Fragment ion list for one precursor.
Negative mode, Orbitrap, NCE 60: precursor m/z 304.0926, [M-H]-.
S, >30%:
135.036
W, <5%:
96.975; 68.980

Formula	C15H16FN3OS
Smiles	O=C(Cc1csc(Nc2ccc(F)cc2)n1)N1CCCC1
